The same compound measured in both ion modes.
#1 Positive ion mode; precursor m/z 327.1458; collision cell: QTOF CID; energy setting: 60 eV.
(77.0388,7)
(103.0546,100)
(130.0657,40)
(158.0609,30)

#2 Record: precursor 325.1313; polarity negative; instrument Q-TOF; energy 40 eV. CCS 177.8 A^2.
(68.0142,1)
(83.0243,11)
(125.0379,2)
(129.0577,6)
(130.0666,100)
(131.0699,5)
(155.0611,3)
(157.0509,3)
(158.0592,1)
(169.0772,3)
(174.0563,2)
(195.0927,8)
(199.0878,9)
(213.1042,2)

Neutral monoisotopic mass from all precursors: 326.1385 from 327.1458 as [M+H]+; 326.1386 from 325.1313 as [M-H]-.
1. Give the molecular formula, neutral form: C17H18N4O3
2. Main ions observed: from the [M-H]- precursor, 199.0878 C12H11N2O-, 195.0927 C13H11N2-, 130.0666 C9H8N-, 83.0243 C3H3N2O-
3. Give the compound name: 6-methyl-2-[2-(5-methyl-1,3,4-oxadiazol-2-yl)morpholine-4-carbonyl]-1H-indole
4. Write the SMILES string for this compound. Cc1ccc2cc(C(=O)N3CCOC(c4nnc(C)o4)C3)[nH]c2c1
